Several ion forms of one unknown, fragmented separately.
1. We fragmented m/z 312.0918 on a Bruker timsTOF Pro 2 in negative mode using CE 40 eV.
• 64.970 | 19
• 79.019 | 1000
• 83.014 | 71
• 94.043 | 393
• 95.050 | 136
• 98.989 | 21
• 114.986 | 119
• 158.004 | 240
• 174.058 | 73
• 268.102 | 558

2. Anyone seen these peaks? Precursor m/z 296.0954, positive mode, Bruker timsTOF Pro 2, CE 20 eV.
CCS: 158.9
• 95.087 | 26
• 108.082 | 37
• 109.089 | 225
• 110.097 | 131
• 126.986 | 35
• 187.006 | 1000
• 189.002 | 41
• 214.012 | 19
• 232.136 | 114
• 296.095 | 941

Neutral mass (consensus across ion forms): 313.0991 from 312.0918 as [M-H]-, 313.0987 from 296.0954 as [M+H-H2O]+
1. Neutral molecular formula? C14H19NO5S
2. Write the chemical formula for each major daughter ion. from the [M+H-H2O]+ precursor, 187.006 C7H7O4S+, 126.986 C5H3O2S+, 110.097 C7H12N+, 109.089 C7H11N+, 108.082 C7H10N+
3. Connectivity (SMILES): Cc1oc(C)c(S(=O)(=O)N2CC3CCCC3C2)c1C(=O)O
